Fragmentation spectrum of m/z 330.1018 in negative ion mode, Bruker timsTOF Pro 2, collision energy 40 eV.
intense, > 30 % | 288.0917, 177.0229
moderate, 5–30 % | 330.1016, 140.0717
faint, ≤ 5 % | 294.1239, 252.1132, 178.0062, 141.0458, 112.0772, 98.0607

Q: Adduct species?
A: [M-H]-
Q: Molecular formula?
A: C17H18ClN3O2
Q: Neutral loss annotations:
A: C2H2O (ketene) to 288.0917
Q: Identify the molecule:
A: 1-acetyl-N-(4-chloroquinolin-2-yl)-3-methylpyrrolidine-3-carboxamide
Q: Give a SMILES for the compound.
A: CC(=O)N1CCC(C)(C(=O)Nc2cc(Cl)c3ccccc3n2)C1
